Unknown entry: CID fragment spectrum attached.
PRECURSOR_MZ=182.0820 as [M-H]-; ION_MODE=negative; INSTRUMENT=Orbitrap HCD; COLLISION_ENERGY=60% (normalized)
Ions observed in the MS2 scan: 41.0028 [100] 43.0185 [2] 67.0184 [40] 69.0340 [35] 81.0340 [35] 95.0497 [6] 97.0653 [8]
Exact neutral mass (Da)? 183.0895
Identify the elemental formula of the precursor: C9H12NO3-
MS2 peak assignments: 69.0340 C4H5O-; 67.0184 C4H3O-; 41.0028 C2HO-
Interpret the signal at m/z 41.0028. C2HO-
The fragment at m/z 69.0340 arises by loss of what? C5H7NO2
Which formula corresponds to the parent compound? C9H13NO3
Total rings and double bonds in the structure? 4
Groups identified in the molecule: carboxylic acid
Structural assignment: CCC(C(=O)O)c1c(C)noc1C
What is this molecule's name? 2-(dimethyl-1,2-oxazol-4-yl)butanoic acid
